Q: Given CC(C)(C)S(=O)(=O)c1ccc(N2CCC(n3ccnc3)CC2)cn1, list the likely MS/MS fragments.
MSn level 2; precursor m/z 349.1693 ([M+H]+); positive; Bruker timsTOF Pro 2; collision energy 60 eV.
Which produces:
mz,intensity,formula
78.034,36,C5H4N+
105.045,63,C6H5N2+
107.061,100,C6H7N2+
119.061,36,C7H7N2+
120.068,19,C7H8N2+
131.061,15,C8H7N2+
132.068,19,C8H8N2+
133.077,70,C8H9N2+
145.076,18,C9H9N2+
146.084,16,C9H10N2+
153.013,18,C6H5N2OS+
161.108,44,C10H13N2+
CCS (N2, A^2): 175.1
